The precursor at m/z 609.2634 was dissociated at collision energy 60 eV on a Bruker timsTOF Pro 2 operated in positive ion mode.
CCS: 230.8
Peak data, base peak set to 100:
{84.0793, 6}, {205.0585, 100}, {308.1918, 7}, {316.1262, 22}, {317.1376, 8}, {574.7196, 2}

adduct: [2M+Na]+
formula: C14H19N3O4
smiles: C(CC(=O)N1CCCCC1C(=O)O)c1nc(C2CC2)no1
